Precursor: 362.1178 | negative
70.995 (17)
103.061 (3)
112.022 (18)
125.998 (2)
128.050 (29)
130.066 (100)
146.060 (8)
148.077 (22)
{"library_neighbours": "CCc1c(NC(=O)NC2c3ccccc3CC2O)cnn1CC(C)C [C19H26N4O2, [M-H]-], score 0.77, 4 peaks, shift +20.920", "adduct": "[M+HCOO]-", "neutral_mass": "317.1198", "candidate_formulas": "C16H19N3O2S (-0.6 ppm), C11H14F3N7O (-5.0 ppm), C14H18F3N3S (+7.1 ppm), C8H15F4N7O2 (-8.6 ppm); 49 CHNOPSFCl formulas within 10 ppm", "formula": "C16H19N3O2S", "fragments": "148.077 C9H10NO-, 146.060 C9H8NO-, 130.066 C9H8N-, 112.022 C5H6NS-", "smiles": "Cc1nc(C)c(CNC(=O)NC2c3ccccc3CC2O)s1", "instrument": "Bruker timsTOF Pro 2", "collision_energy": "60 eV", "ccs": "189.2"}
